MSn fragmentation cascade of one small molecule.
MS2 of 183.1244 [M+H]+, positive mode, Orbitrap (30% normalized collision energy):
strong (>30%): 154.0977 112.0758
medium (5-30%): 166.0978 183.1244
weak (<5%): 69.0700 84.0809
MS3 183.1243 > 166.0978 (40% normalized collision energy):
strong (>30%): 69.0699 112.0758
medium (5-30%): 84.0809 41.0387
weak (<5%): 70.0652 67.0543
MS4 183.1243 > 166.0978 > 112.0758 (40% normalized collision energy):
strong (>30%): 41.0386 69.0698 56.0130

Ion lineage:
C8H15N4O+ -(H3N)-> C8H12N3O+ -(C2H2N2)-> C6H10NO+
- Formula: C8H14N4O
- Canonical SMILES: n1nc(CN)oc1N1CCCCC1
